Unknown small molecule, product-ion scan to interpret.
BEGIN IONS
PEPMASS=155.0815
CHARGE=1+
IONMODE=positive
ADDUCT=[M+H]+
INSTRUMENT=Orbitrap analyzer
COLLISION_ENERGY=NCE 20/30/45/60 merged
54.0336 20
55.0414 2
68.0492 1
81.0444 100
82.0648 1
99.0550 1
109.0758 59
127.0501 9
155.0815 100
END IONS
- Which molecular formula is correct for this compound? C7H10N2O2
- Molecular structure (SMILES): c1(CC(=O)O)cnn(CC)c1
